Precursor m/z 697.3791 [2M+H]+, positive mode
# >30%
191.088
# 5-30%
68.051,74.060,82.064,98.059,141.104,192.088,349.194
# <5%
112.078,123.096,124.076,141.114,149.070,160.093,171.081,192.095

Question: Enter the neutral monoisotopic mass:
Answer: 348.1849
Question: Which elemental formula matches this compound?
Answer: C19H25FN2O3
Question: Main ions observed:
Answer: 141.104 C7H13N2O+, 74.060 C3H8NO+, 68.051 C4H6N+
Question: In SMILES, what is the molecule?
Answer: CNC(=O)CC1CN(C(=O)c2ccc(F)c(CC=C(C)C)c2)CC1O
Question: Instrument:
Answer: Bruker timsTOF Pro 2
Question: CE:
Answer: 60 eV
Question: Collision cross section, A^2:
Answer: 270.7
